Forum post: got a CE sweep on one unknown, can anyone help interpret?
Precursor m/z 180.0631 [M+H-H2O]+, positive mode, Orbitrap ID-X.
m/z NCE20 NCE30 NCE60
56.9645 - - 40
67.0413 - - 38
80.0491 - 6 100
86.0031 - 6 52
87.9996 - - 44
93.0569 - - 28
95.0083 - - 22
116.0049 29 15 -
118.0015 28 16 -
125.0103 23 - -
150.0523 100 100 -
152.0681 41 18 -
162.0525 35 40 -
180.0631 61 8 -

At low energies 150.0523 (C6H7F3N+) dominates the spectrum; 80.0491 (C5H6N+) does so at high energies.
FRAGMENTS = 162.0525 C7H7F3N+, 152.0681 C6H9F3N+, 150.0523 C6H7F3N+, 93.0569 C6H7N+, 87.9996 C3F2N+, 80.0491 C5H6N+, 67.0413 C4H5N+
FORMULA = C7H10F3NO2
SMILES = O=C(O)C1CCN(CC(F)(F)F)C1
